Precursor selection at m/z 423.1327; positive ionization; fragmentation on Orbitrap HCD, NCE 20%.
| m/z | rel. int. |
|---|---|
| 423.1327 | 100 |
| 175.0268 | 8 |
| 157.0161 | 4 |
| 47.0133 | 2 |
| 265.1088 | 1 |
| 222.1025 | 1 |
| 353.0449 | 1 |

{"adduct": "[M+H]+", "candidate_formulas": "C21H19ClN6O2 (-0.9 ppm), C16H20Cl2N10 (+1.1 ppm), C14H24ClF4N4O2P (-1.7 ppm), C13H25F3N4O4S2 (-3.6 ppm); 114 CHNOPSFCl formulas within 5 ppm", "formula": "C21H19ClN6O2", "fragments": "157.0161 C6H6ClN2O+", "groups": "amide; benzene ring; pyrazole; pyrimidine; aryl chloride", "smiles": "CCn1cc(Cl)c(C(=O)N2CCc3c(nc4cc(-c5ccccc5)[nH]n4c3=O)C2)n1"}
